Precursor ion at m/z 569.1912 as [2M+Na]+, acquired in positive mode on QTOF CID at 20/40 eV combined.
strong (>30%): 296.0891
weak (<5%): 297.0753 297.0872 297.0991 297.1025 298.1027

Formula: C15H15NO4
Rdbe: 9
